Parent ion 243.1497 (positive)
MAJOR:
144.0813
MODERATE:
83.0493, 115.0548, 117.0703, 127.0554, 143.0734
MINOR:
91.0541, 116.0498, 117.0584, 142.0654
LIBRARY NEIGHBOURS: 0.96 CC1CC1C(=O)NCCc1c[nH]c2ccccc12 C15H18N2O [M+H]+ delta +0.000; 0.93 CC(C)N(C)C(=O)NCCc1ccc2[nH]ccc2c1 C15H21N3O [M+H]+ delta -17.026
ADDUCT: [M+H]+
FORMULA: C15H18N2O
PRECURSOR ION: C15H19N2O+
DIAGNOSTIC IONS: 91.0541 = benzyl/tropylium
GROUPS: amide, benzene ring, indole
NAME: N-[2-(1H-indol-5-yl)ethyl]-2-methylcyclopropane-1-carboxamide
SMILES: CC1CC1C(=O)NCCc1ccc2[nH]ccc2c1
INSTRUMENT: Bruker timsTOF Pro 2
COLLISION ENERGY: 40 eV
CCS: 154.4
